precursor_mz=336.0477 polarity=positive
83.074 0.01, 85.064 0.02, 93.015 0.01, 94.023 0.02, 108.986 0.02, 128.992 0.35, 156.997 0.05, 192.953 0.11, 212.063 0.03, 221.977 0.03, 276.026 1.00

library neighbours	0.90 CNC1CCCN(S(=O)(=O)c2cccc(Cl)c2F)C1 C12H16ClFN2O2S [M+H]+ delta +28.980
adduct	[M+H]+
formula	C13H15ClFNO4S
precursor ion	C13H16ClFNO4S+
groups	carboxylic acid; sulfonamide; benzene ring; piperidine; aryl fluoride; aryl chloride
smiles	O=C(O)CC1CCCCN1S(=O)(=O)c1cc(F)cc(Cl)c1
instrument	Bruker timsTOF Pro 2
collision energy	stepped 20/40/60 eV
